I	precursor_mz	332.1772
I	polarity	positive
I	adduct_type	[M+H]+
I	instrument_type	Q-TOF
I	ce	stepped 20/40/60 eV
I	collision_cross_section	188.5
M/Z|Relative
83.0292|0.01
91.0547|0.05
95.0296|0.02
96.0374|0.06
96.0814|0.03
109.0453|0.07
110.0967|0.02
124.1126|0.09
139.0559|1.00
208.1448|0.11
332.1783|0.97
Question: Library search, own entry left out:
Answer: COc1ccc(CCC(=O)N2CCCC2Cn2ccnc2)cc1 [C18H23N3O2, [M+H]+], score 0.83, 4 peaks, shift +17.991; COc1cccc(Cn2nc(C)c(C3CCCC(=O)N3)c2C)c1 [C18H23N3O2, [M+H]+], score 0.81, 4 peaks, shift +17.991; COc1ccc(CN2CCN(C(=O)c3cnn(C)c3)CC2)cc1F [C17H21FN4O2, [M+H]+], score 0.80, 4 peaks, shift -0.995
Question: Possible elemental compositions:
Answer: C18H22FN3O2 (+1.0 ppm), C10H26FN5O4S (+2.9 ppm), C8H23F2N9OS (-4.6 ppm); 35 CHNOPSFCl formulas within 10 ppm
Question: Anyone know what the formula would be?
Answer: C18H22FN3O2
Question: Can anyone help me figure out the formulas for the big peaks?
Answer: 208.1448 C11H18N3O+, 139.0559 C8H8FO+, 124.1126 C8H14N+, 109.0453 C7H6F+, 96.0374 C6H5F+
Question: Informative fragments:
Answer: 109.0453 = fluorobenzyl; 91.0547 = benzyl/tropylium
Question: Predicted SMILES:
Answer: COc1ccc(Cc2noc(C34CCCN(CCC3)C4)n2)c(F)c1
